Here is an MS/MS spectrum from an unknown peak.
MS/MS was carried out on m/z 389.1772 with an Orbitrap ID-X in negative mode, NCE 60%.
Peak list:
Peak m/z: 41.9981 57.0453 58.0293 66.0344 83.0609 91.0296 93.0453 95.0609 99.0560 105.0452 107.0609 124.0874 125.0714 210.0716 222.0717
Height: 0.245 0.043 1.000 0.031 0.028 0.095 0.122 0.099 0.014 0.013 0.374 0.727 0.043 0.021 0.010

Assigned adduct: [M-H]-. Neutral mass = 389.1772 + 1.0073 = 390.1845 Da.
Of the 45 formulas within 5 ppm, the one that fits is C23H23FN4O (-2.9 ppm, RDBE 14).
Working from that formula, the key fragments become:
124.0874 C6H10N3-, loss of C17H12FNO
107.0609 C6H7N2-, loss of C17H15FN2O
93.0453 C5H5N2-, loss of C18H17FN2O
58.0293 C2H4NO-, loss of C21H18FN3
41.9981 CNO-, loss of C22H22FN3; cyanate
Bond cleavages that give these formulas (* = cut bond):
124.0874 *NCCc1cnn(C)c1
107.0609 *CCc1cnn(C)c1
93.0453 *Cc1cnn(C)c1
Hence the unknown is Cn1cc(CCNC(=O)CCc2c(-c3ccccc3)[nH]c3ccc(F)cc23)cn1, corresponding to C23H23FN4O.
